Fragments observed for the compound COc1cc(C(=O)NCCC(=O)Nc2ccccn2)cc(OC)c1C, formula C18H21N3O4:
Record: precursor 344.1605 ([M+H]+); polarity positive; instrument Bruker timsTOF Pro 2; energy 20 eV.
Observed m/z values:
m/z & Relative intensity & Annotation \\
95.0606 & 26 & C5H7N2+ \\
131.0607 & 4 & C8H7N2+ \\
149.0716 & 59 & C8H9N2O+ \\
165.0914 & 2 &  \\
179.0712 & 100 & C10H11O3+ \\
208.0972 & 3 & C11H14NO3+ \\
250.1076 & 93 & C13H16NO4+ \\
344.1614 & 52 & C18H22N3O4+ \\
CCS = 188.9
